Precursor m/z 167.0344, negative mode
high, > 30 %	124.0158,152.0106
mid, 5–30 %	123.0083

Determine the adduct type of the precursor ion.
[M-H]-
Molecular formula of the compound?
C8H8O4
What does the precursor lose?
CH3 (a methyl radical) to 152.0106
Is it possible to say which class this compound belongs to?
Benzenoids / Phenols
Any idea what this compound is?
3,4-Dihydroxy-5-methoxybenzaldehyde
In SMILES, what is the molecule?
COc1cc(C=O)cc(O)c1O
Instrument:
Orbitrap ID-X
Which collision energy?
60% (normalized)
